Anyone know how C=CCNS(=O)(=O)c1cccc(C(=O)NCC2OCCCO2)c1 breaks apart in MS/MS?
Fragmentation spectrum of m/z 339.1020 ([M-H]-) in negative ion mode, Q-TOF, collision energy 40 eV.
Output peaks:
63.964 0.05 <O2S->
64.971 0.12 <HO2S->
84.009 0.03 <C3H2NO2->
120.013 1.00 <C3H6NO2S->
160.043 0.02
196.044 0.07 <C9H10NO2S->
220.099 0.10 <C12H14NO3->
284.060 0.05 <C12H14NO5S->
339.100 0.05 <C15H19N2O5S->
